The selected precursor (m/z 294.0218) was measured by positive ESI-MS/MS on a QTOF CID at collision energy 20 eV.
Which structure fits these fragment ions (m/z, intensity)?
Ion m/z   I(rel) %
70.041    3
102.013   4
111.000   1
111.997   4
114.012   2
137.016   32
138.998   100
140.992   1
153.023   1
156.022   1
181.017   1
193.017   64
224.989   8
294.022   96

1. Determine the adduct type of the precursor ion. [M+H]+
2. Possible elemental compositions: C6H11ClF2N3O4P (+0.5 ppm), C11H8ClN5OS (+2.4 ppm), C10H8N5O2PS (+3.0 ppm), C10H10Cl2FN3O2 (+3.8 ppm), C6H14ClFN3O3PS (-7.1 ppm); 54 CHNOPSFCl formulas within 10 ppm
3. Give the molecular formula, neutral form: C11H8ClN5OS
4. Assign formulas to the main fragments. 224.989 C9H6ClN2OS+, 193.017 C9H6ClN2O+, 111.997 C3H2N3S+, 102.013 C2H4N3S+
5. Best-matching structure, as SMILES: Clc1ccc(-c2nnc(CSc3nnc[nH]3)o2)cc1
